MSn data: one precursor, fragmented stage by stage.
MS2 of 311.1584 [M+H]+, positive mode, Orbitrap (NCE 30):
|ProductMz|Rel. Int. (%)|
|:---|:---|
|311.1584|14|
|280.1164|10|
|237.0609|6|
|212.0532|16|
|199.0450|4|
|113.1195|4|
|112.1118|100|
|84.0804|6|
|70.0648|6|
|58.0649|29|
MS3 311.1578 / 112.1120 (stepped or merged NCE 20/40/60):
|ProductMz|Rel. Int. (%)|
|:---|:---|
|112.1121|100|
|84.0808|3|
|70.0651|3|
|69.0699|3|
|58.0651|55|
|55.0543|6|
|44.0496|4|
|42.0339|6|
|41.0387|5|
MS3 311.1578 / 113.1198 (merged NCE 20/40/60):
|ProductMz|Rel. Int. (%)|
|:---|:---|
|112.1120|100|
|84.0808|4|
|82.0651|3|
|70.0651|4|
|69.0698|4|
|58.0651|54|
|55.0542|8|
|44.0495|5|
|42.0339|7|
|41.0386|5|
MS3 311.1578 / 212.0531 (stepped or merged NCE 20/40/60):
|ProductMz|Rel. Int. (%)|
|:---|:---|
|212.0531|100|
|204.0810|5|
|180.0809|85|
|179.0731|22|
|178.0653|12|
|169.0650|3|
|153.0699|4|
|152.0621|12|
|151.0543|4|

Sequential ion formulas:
C19H23N2S+, minus C12H9NS gives C7H14N+
C19H23N2S+, minus C12H8NS gives C7H15N+
C19H23N2S+, minus C6H13N gives C13H10NS+
Anyone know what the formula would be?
C19H22N2S
Which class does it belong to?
Organoheterocyclic compounds > Benzothiazines > Phenothiazines
Which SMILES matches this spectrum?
CN1CCCC(CN2c3ccccc3Sc3ccccc32)C1
Identified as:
Pecazine
